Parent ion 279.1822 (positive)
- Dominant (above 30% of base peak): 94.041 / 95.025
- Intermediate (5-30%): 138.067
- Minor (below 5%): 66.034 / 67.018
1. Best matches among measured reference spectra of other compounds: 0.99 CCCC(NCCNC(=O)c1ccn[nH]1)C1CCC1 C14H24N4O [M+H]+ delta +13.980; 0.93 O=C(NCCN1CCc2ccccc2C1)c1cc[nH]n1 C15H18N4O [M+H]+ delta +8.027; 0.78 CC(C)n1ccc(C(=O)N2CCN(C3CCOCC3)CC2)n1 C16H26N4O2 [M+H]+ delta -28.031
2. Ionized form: [M+H]+
3. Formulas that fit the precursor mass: C11H23FN4O3 (-1.8 ppm), C14H22N4O2 (+2.3 ppm), C13H27ClN2O2 (-4.3 ppm), C9H23ClN8 (+5.4 ppm), C13H26O6 (+7.1 ppm); 8 CHNOPSFCl formulas within 10 ppm
4. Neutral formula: C14H22N4O2
5. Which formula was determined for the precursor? C14H23N4O2+
6. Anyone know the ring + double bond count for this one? 6
7. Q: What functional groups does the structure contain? amide; lactam; piperazine; pyrazole
8. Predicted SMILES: O=C(c1ccnn1C(C)C)N1CCNC(=O)C1CCC
9. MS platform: Bruker timsTOF Pro 2
10. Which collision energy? 60 eV
11. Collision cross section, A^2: 165.9
